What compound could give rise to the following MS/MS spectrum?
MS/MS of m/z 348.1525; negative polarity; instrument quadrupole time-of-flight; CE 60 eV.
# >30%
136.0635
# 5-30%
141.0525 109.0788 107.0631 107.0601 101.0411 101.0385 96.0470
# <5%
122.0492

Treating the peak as [M-H]- leaves a neutral of 348.1525 + 1.0073 = 349.1598 Da.
Formula: C18H21F2N3O2, -1.2 ppm, RDBE 9 (one of 51 candidates at 10 ppm).
Peak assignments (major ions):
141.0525 C8H7F2-, loss of C10H13N3O2
136.0635 C7H8N2O-, loss of C11H12F2NO
107.0601 C6H7N2-, loss of C12H13F2NO2
101.0385 C8H5-, loss of C10H15F2N3O2
Putative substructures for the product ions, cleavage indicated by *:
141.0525 *Cc1cccc(C(F)F)c1
136.0635 *OCC(*)c1c(C)n[nH]c1C
107.0601 *C(*)c1c(C)n[nH]c1C
The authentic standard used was 2-[3-(difluoromethyl)phenyl]-1-[3-(3,5-dimethyl-1H-pyrazol-4-yl)morpholin-4-yl]ethan-1-one, C18H21F2N3O2, SMILES Cc1n[nH]c(C)c1C1COCCN1C(=O)Cc1cccc(C(F)F)c1.
